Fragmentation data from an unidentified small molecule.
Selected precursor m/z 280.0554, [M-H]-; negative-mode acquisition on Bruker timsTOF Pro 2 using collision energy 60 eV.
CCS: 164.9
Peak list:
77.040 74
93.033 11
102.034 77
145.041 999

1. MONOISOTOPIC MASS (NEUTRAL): 281.0623
2. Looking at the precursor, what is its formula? C15H10N3OS-
3. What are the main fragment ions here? 102.034 C7H4N-, 77.040 C6H5-
4. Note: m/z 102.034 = C7H4N-
5. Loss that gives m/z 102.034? C8H6N2OS
6. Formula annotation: C15H11N3OS
7. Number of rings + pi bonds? 12
8. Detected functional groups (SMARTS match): amide; benzene ring
9. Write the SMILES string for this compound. O=C(Nc1nc(-c2ccccc2)ns1)c1ccccc1
